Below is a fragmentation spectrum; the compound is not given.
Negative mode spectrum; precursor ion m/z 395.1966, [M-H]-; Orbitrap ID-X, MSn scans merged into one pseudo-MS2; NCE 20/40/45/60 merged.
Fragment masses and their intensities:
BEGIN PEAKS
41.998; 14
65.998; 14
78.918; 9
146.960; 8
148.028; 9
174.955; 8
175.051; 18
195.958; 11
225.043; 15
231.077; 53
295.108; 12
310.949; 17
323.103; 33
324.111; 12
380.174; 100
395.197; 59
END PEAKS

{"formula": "C23H28N2O4", "smiles": "CCCCOc1ccc(C(=O)Nc2ccc(OC)c(N3CCCCC3=O)c2)cc1"}
